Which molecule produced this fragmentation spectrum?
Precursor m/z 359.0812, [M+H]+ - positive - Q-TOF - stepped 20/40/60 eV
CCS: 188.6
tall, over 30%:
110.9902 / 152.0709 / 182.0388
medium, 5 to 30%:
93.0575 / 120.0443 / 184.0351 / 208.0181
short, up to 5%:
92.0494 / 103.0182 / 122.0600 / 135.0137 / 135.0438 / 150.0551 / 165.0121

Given [M+H]+, one obtains M = 359.0812 - 1.0073 = 358.0739 Da.
Within 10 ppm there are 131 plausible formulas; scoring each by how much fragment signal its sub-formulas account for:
C10H13F3N4O7 +0.8 ppm, 99%
C16H14N4O4S +1.0 ppm, 100%
C13H15FN4O5S -2.2 ppm, 100%
C9H11F5N8S -2.3 ppm, 100%
C11H9F3N8O3 -2.9 ppm, 100%
Explained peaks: C16H14N4O4S ties C9H11F5N8S. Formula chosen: C16H14N4O4S (+1.0 ppm, RDBE 12).
Subformula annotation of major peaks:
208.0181 C8H6N3O2S+, loss of C8H9NO2
182.0388 C7H8N3OS+, loss of C9H7NO3
165.0121 C7H5N2OS+, loss of C9H10N2O3
152.0709 C8H10NO2+, loss of C8H5N3O2S
122.0600 C7H8NO+, loss of C9H7N3O3S
120.0443 C7H6NO+, loss of C9H9N3O3S
103.0182 C7H3O+, loss of C9H12N4O3S
93.0575 C6H7N+, loss of C10H8N3O4S
Annotation: COC(=O)c1ccc(NC(=O)NCc2noc(-c3cccs3)n2)cc1, C16H14N4O4S
